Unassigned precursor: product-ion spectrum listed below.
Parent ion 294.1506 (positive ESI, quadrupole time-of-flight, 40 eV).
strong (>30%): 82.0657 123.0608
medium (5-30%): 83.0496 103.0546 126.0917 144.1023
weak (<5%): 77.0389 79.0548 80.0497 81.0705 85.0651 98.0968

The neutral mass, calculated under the [M+H]+ assumption, is 294.1506 - 1.0073 = 293.1433 Da.
18 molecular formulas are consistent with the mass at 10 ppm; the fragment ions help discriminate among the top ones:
C9H20FN7OS -0.3 ppm, 98%
C16H20FNO3 +2.1 ppm, 100%
C9H17F2N7O2 +7.3 ppm, 98%
Coverage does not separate C16H20FNO3 from C9H17F2N7O2; the formula is C16H20FNO3 (+2.1 ppm, RDBE 7).
Consistent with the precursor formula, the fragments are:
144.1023 C7H14NO2+, loss of C9H7FO
126.0917 C7H12NO+, loss of C9H9FO2
123.0608 C8H8F+, loss of C8H13NO3
83.0496 C5H7O+, loss of C11H14FNO2
82.0657 C5H8N+, loss of C11H13FO3
Pretty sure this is Cc1ccc(F)c(CC(=O)N2CCC(CC(=O)O)CC2)c1 - formula checks out as C16H20FNO3.
